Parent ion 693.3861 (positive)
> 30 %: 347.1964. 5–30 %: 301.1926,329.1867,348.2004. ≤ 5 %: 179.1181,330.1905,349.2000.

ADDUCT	[2M+H]+
FORMULA	C19H26N2O4
PRECURSOR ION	C38H53N4O8+
SMILES	CC(C)NC(=O)c1ccc(NC(=O)CC2(C(=O)O)CCCCC2)cc1
INSTRUMENT	Bruker timsTOF Pro 2
COLLISION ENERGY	40 eV
CCS	260.4
